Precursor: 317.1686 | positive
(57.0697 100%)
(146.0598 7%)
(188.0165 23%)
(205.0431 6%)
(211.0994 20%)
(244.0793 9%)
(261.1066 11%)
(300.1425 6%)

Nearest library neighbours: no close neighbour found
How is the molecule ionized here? [M+H]+
Formula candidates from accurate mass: C14H27ClF2O3 (-1.1 ppm), C18H24N2OS (+1.2 ppm), C10H20N8O4 (+1.8 ppm), C13H19F3N6 (-3.2 ppm), C15H22F2N2O3 (+4.7 ppm); 18 CHNOPSFCl formulas within 5 ppm
Anyone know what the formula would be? C18H24N2OS
Top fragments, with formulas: 261.1066 C14H17N2OS+; 188.0165 C10H6NOS+; 57.0697 C4H9+
Class-specific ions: 57.0697 = butyl cation
Which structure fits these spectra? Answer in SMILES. C(N)(=S)C(C#N)=Cc1cc(C(C)(C)C)c(O)c(C(C)(C)C)c1
What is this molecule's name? Tyrphostin AG 879
MS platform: Orbitrap ID-X
Which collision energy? NCE 45
